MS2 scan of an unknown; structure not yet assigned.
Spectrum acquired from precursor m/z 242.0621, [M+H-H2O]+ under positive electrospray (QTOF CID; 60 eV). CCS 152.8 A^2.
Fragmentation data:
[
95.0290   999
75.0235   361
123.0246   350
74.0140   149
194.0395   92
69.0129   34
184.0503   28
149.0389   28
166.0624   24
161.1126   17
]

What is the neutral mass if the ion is [M+H-H2O]+? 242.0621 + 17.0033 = 259.0654 Da.
formula_candidates=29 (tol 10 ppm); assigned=C14H10FNO3; error=+3.5 ppm; rdbe=10
Formulas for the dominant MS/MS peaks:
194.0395 C13H5FN+, loss of CH4O2
123.0246 C7H4FO+, loss of C7H5NO
95.0290 C6H4F+, loss of C8H5NO2
74.0140 C6H2+, loss of C8H7FNO2
Putative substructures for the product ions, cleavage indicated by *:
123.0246 *C(=O)c1ccc(F)cc1
95.0290 *c1ccc(F)cc1
Compound: 3-(4-fluorobenzamido)benzoic acid. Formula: C14H10FNO3. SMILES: O=C(O)c1cccc(NC(=O)c2ccc(F)cc2)c1.
